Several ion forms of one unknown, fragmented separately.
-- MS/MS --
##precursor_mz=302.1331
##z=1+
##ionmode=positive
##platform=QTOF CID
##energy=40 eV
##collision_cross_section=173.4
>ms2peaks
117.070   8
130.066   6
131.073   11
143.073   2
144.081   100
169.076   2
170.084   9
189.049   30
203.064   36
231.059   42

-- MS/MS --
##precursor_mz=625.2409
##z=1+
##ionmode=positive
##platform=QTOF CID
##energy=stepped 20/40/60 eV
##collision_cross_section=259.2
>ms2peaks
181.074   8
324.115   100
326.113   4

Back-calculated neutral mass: 301.1258 from 302.1331 as [M+H]+; 301.1258 from 625.2409 as [2M+Na]+.
1. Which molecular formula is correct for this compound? C16H19N3OS
2. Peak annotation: from the [M+H]+ precursor, 231.059 C12H11N2OS+; 203.064 C11H11N2S+; 189.049 C10H9N2S+
3. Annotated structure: C1CCN(C(=O)CSc2nccn2-c2cccc(C)c2)C1
4. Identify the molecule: 2-{[1-(3-methylphenyl)-1H-imidazol-2-yl]sulfanyl}-1-(pyrrolidin-1-yl)ethan-1-one
